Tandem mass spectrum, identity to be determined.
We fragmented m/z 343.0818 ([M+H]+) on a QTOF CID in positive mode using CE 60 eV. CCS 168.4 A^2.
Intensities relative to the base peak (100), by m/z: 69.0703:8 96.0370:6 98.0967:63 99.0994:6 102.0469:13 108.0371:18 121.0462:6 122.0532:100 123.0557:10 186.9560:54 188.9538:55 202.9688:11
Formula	C15H20BrFN2O
Smiles	CC1CC(N)CCN1C(=O)CCc1ccc(Br)cc1F
Name	1-(4-amino-2-methylpiperidin-1-yl)-3-(4-bromo-2-fluorophenyl)propan-1-one
